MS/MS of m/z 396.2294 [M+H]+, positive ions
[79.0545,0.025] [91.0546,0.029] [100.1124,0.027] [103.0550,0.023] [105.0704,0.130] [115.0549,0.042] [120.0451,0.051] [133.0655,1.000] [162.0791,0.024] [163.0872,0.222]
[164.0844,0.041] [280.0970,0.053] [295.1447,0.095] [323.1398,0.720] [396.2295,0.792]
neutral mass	395.2209
formula	C23H29N3O3
fragments	323.1398 C19H19N2O3+, 295.1447 C18H19N2O2+, 163.0872 C9H11N2O+, 133.0655 C9H9O+, 105.0704 C8H9+
neutral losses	C4H11N (diethylamine) to 323.1398
smiles	CCN(CC)CCNC(=O)c1ccc(NC(=O)C2OCCc3ccccc32)cc1
instrument	Bruker timsTOF Pro 2
collision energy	stepped 20/40/60 eV
ccs	212.2
